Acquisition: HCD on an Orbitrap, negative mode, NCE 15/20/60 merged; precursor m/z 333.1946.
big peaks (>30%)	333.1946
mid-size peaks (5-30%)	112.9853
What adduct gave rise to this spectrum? [M+Cl]-. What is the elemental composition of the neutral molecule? C16H30N2O3.
